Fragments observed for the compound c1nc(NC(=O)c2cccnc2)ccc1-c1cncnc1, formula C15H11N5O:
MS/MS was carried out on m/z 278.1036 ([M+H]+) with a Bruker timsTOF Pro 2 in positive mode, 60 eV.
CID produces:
strong (>30%): 78.0339 [C5H4N+] 80.0494 [C5H6N+] 102.0343 129.0451 156.0561 [C9H6N3+]
medium (5-30%): 75.0232 106.0289 [C6H4NO+]
weak (<5%): 76.0191 [C5H2N+] 130.0407 199.0624 [C10H7N4O+]
CCS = 169.1
